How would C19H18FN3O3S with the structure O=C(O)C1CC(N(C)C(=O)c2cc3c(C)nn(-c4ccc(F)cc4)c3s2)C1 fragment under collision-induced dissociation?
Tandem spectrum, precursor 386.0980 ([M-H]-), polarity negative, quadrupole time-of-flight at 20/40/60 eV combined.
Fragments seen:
94.9829	18
190.0117	3
231.0395	100	C12H8FN2S-
288.0613	18	C14H11FN3OS-
386.0978	93	C19H17FN3O3S-
CCS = 202.5
